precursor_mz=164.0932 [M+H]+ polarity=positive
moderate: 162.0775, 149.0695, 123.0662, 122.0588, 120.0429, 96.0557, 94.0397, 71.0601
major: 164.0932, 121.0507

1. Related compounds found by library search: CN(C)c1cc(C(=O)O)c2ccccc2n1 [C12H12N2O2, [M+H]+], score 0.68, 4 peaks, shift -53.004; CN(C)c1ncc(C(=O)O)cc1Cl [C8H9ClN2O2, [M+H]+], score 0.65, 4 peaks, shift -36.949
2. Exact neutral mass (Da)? 163.0858
3. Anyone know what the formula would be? C7H9N5
4. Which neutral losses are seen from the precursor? CH3 (a methyl radical) to 149.0695
5. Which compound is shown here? 6-dimethylaminopurine
6. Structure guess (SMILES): CN(C)c1ncnc2nc[nH]c12
7. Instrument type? Orbitrap ID-X
8. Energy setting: NCE 45%
